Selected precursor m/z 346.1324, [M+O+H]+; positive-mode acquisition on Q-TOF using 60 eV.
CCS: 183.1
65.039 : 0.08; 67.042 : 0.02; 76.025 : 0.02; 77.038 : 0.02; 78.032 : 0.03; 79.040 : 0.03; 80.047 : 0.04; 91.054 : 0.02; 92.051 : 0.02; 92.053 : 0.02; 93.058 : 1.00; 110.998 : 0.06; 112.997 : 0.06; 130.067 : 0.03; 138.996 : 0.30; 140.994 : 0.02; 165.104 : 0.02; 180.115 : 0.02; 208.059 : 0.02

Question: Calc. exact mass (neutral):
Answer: 329.1295
Question: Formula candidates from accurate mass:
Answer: C18H20ClN3O (+2.2 ppm), C10H18F3N5O4 (-2.7 ppm), C12H21F2NO7 (+4.9 ppm), C15H20FNO6 (+8.3 ppm), C19H23NS2 (+9.2 ppm); 44 CHNOPSFCl formulas within 10 ppm
Question: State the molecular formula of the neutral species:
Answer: C18H20ClN3O
Question: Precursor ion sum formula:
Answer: C18H21ClN3O2+
Question: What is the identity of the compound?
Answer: 1-(4-chlorobenzoyl)-4-[(pyridin-2-yl)methyl]-1,4-diazepane
Question: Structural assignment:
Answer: O=C(c1ccc(Cl)cc1)N1CCCN(Cc2ccccn2)CC1
